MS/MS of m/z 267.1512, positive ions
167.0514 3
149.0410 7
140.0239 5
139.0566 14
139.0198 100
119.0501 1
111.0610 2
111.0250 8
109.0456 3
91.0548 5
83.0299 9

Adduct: [M+H]+
Formula: C14H19FN2O2
Fragments: 167.0514 C9H8FO2+; 149.0410 C9H6FO+; 139.0566 C8H8FO+; 139.0198 C7H4FO2+; 111.0250 C6H4FO+; 109.0456 C7H6F+; 91.0548 C7H7+; 83.0299 C5H4F+
Groups: amide, primary amine, benzene ring, pyrrolidine, aryl fluoride
Smiles: CCOc1c(F)cccc1C(=O)N1CCC(CN)C1
Instrument: Bruker timsTOF Pro 2
Collision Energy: 40 eV
Ccs: 157.6
